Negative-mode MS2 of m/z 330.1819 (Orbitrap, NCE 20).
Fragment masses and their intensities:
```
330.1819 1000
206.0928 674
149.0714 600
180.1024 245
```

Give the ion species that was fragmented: [M-H]-
Empirical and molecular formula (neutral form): C18H25N3O3
Assigned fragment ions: 206.0928 C10H12N3O2-; 180.1024 C10H14NO2-; 149.0714 C8H9N2O-
Q: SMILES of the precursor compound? CNC(=O)c1ccc(NC(=O)CNC(=O)CCC2CCCC2)cc1
